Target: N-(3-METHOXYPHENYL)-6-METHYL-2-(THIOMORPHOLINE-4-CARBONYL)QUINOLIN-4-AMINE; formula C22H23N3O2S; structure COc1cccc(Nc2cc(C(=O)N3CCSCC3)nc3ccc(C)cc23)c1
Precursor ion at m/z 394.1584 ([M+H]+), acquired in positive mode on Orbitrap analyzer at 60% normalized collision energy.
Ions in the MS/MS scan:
Strong (> 30 %): [248.0944 [C16H12N2O+] / 263.1179 [C17H15N2O+]]
Medium (5–30 %): [220.0996 [C15H12N2+] / 232.0997 [C16H12N2+] / 281.1287]
Weak (≤ 5 %): [130.0651 / 231.0918 [C16H11N2+] / 262.1101 [C17H14N2O+]]
